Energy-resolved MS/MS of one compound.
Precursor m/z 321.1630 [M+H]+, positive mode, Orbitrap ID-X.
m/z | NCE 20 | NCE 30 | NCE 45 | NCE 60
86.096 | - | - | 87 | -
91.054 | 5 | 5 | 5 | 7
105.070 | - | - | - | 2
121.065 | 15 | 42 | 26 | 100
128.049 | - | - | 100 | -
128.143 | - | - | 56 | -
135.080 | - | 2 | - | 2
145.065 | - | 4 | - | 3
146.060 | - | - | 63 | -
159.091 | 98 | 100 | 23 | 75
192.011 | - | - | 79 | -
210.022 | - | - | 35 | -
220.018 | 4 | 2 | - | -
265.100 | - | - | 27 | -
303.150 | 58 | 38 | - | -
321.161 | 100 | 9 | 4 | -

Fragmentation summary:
265.100 C13H17N2O2S+; 192.011 C9H6NO2S+; 128.143 C8H18N+; 128.049 C9H6N+; 86.096 C5H12N+
Proposed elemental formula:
C17H24N2O2S
Annotated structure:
CCCCN(CCCC)S(=O)(=O)c1cccc2cccnc12
